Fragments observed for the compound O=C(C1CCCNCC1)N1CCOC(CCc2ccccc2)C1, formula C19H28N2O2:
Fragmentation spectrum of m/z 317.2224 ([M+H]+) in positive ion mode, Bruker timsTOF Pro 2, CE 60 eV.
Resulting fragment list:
Dominant, over 30% at m/z 126.0921 [C7H12NO+],98.0972 [C6H12N+],91.0549 [C7H7+].
Intermediate, 5 to 30% at m/z 108.0815 [C7H10N+],131.0864 [C10H11+],79.0546 [C6H7+],81.0701 [C6H9+],109.0658 [C7H9O+],93.0581 [C6H7N+],82.0654 [C5H8N+],105.0704 [C8H9+],80.0494 [C5H6N+].
CCS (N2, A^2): 177.2
